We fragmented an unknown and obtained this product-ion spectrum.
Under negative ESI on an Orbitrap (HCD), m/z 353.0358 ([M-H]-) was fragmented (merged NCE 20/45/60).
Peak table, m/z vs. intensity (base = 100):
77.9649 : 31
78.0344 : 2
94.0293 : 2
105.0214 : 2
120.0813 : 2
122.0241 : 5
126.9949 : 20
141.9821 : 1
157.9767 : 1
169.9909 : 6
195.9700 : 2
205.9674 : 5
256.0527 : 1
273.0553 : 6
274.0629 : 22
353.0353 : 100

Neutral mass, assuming [M-H]-: 353.0358 + 1.0073 = 354.0431 Da.
Of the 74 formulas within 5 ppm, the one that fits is C15H15ClN2O4S (-2.9 ppm, RDBE 9).
Product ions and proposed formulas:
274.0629 C15H13ClNO2-, loss of HNO2S
273.0553 C15H12ClNO2-, loss of H2NO2S
169.9909 C6H4NO3S-, loss of C9H10ClNO
126.9949 C6H4ClO-, loss of C9H10N2O3S
77.9649 NO2S-, loss of C15H14ClNO2
These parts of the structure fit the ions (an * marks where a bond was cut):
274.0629 *c1cc(C(=O)Nc2c(C)cccc2C)c(O)cc1Cl
273.0553 *c1cc(C(=O)Nc2c(C)cccc2C)c(O)cc1Cl
169.9909 *c1cc(S(N)(=O)=O)c(*)cc1O
126.9949 *c1cc(*)c(Cl)cc1O
The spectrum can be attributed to Xipamide, C15H15ClN2O4S, Cc1cccc(C)c1NC(=O)c1cc(S(N)(=O)=O)c(Cl)cc1O.
